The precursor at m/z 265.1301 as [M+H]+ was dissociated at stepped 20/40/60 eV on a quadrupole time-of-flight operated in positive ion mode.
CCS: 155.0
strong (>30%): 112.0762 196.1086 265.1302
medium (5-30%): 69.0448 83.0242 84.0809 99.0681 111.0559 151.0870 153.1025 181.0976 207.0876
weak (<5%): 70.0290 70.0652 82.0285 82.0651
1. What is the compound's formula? C12H16N4O3
2. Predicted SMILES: Cc1noc(C2CN(Cc3ccon3)CC(C)O2)n1
3. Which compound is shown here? (2R,6R)-2-methyl-6-(3-methyl-1,2,4-oxadiazol-5-yl)-4-[(1,2-oxazol-3-yl)methyl]morpholine
